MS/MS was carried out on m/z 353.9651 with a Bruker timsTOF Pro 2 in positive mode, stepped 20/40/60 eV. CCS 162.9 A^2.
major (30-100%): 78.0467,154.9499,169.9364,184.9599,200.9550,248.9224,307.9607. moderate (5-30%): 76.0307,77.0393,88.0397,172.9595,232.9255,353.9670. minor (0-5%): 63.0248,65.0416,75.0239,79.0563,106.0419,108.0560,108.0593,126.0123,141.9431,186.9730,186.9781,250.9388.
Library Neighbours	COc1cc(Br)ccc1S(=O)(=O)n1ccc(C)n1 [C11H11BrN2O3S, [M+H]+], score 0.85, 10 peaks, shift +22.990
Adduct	[M+H]+
Formula	C10H12BrNO6S
Fragments	307.9607 C9H11BrNO4S+, 248.9224 C7H6BrO3S+, 184.9599 C7H6BrO+, 169.9364 C6H3BrO+, 78.0467 C6H6+
Smiles	COc1ccc(S(=O)(=O)NCC(O)C(=O)O)c(Br)c1
Name	(2S)-3-(2-bromo-4-methoxybenzenesulfonamido)-2-hydroxypropanoic acid
